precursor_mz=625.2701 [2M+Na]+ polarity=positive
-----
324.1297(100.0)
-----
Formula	C14H18F3N3O
Precursor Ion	C28H36F6N6NaO2+
Instrument	Bruker timsTOF Pro 2
Collision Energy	stepped 20/40/60 eV
Ccs	230.3
